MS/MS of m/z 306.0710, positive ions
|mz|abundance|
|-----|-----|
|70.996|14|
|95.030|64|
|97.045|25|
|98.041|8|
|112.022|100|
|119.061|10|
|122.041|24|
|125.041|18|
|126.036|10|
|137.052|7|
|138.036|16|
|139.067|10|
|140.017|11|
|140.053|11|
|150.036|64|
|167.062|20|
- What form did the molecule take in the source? [M+H]+
- Formula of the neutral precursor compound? C14H12FN3O2S
- Looking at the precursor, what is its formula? C14H13FN3O2S+
- Product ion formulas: 167.062 C8H8FN2O+, 125.041 C7H6FO+, 97.045 C6H6F+, 95.030 C6H4F+
- Name: 3-[(3-fluorophenoxy)methyl]-5-[(2-methyl-1,3-thiazol-4-yl)methyl]-1,2,4-oxadiazole
- Identify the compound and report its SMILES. Cc1nc(Cc2nc(COc3cccc(F)c3)no2)cs1
- Instrument: Bruker timsTOF Pro 2
- Which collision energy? 40 eV
- CCS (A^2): 163.8
